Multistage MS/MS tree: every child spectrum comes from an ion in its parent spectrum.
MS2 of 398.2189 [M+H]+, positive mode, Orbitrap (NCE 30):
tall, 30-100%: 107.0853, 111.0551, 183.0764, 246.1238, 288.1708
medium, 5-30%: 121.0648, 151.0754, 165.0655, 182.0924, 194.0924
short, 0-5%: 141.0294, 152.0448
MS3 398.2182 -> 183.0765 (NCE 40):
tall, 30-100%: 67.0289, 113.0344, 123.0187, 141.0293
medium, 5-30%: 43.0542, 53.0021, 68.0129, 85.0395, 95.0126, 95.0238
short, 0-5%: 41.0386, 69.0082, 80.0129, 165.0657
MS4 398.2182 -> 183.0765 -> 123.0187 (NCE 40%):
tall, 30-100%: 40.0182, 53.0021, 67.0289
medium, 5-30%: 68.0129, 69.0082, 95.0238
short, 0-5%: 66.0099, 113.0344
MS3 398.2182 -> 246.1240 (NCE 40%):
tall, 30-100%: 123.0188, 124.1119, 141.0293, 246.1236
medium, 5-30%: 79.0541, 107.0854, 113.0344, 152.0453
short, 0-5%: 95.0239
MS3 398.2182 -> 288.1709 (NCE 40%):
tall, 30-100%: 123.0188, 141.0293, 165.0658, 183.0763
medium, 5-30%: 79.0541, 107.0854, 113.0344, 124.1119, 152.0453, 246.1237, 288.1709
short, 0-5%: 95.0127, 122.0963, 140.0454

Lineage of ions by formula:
C21H28N5O3+ -(C8H12N2O)-> C13H16N3O2+
C21H28N5O3+ -(C5H6N2O)-> C16H22N3O2+
FORMULA: C21H27N5O3
SMILES: Cc1cnc(OCC23CCCC2CN(C(=O)c2ccc(=O)n(C(C)C)n2)C3)nc1
